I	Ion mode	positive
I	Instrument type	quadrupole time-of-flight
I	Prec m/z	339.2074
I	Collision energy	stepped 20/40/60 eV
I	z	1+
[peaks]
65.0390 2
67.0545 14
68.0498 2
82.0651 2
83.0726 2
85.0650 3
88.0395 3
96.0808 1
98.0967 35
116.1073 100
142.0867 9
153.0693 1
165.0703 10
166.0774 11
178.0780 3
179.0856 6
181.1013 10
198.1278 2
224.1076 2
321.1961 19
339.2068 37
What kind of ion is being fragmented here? [M+H]+
Which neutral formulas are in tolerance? C21H26N2O2 (+2.1 ppm), C18H30N2O2S (-7.9 ppm), C16H24F2N6 (-8.7 ppm); 31 CHNOPSFCl formulas within 10 ppm
From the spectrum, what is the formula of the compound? C21H26N2O2
Product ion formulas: 321.1961 C21H25N2O+; 166.0774 C13H10+; 116.1073 C6H14NO+; 98.0967 C6H12N+; 67.0545 C5H7+
Does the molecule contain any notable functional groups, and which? alcohol; urea; benzene ring
SMILES: CN(CC1CC(O)C1)C(=O)NCCc1cccc(-c2ccccc2)c1
